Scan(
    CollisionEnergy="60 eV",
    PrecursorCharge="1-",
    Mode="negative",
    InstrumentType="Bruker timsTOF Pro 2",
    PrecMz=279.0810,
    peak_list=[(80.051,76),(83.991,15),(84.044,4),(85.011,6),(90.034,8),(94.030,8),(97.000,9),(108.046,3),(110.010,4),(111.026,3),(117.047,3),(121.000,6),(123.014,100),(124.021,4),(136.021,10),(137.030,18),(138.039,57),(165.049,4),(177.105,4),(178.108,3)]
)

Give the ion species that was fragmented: [M-H]-. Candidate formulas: C13H16N2O3S (+0.4 ppm), C14H9FN6 (+3.6 ppm), C7H17N6O2PS (+4.1 ppm), C8H16F4N2O2S (+5.1 ppm), C9H15F2N4O2P (-6.4 ppm); 35 CHNOPSFCl formulas within 10 ppm. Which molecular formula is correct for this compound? C13H16N2O3S. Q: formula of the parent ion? C13H15N2O3S-. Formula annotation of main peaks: 138.039 C7H8NS-; 123.014 C6H5NS-; 121.000 C6H3NS-; 97.000 C4H3NS-; 94.030 C5H4NO-; 90.034 C6H4N-; 83.991 C3H2NS-; 80.051 C5H6N-. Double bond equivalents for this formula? 7. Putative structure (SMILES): C(=O)(C1CC1C(=O)O)N1CCCC(c2nccs2)C1.
